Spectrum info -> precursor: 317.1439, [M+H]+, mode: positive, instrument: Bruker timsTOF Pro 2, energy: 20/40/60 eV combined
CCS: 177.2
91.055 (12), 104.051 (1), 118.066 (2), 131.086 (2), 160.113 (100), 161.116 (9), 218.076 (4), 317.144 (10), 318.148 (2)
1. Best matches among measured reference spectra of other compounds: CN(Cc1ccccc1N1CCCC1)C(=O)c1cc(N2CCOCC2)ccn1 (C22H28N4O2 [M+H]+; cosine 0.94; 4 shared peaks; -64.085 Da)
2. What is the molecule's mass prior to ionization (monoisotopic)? 316.1358
3. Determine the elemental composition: C16H20N4OS
4. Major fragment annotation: 218.076 C11H12N3S+; 160.113 C11H14N+; 91.055 C7H7+
5. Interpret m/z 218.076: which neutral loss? C5H9NO
6. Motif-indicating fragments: 91.055 = benzyl/tropylium
7. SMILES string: CCc1nnc(NC(=O)C(c2ccccc2)N2CCCC2)s1
8. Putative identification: N-(5-ethyl-1,3,4-thiadiazol-2-yl)-2-phenyl-2-(pyrrolidin-1-yl)acetamide
